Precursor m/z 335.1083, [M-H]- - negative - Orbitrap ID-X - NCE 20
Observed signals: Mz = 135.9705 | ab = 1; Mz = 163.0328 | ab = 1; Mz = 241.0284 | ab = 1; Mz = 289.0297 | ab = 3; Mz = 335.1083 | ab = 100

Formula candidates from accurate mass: C17H16N6S (-0.4 ppm), C16H17F5O2 (+2.1 ppm), C14H14F2N6O2 (+2.8 ppm), C16H20N2O4S (+3.6 ppm), C16H20F4OS (-4.5 ppm); 37 CHNOPSFCl formulas within 5 ppm. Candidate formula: C17H16N6S. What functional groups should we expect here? benzene ring; thiophene; pyrimidine. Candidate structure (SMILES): CCc1cc2c(NCc3ccc(-n4cncn4)cc3)ncnc2s1.
